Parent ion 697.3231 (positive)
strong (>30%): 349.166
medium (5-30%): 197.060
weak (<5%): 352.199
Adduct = [2M+H]+
Formula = C20H20N4O2
Fragments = 349.166 C20H21N4O2+, 197.060 C13H9O2+
Smiles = CCc1nnc2n1CCN(C(=O)c1ccc(Oc3ccccc3)cc1)C2
Instrument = Bruker timsTOF Pro 2
Collision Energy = 20/40/60 eV combined
Ccs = 270.8
